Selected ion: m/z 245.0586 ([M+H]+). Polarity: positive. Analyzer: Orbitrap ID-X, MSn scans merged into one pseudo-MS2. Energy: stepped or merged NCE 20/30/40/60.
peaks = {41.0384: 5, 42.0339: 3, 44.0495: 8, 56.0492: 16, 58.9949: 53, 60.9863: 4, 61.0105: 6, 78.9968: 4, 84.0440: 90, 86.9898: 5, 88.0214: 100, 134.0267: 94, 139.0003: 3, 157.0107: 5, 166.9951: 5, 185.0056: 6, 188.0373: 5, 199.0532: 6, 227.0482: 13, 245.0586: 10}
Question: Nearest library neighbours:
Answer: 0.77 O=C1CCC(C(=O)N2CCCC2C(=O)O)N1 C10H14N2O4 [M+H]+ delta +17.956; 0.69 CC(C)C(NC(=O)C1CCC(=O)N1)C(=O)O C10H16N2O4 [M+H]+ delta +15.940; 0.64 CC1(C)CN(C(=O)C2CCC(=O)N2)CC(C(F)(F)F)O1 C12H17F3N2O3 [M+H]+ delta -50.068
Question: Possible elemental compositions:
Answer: C7H14F2N2OS2 (-1.0 ppm), C12H9ClN4 (-1.0 ppm), C9H12N2O4S (-1.9 ppm), C11H13ClO4 (+4.5 ppm); 15 CHNOPSFCl formulas within 5 ppm
Question: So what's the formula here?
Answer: C9H12N2O4S
Question: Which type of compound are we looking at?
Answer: Organic acids and derivatives > Carboxylic acids and derivatives > Amino acids, peptides, and analogues
Question: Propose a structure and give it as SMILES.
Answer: O=C1CCC(C(=O)N2CSCC2C(=O)O)N1
Question: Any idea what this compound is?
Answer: Pidotimod
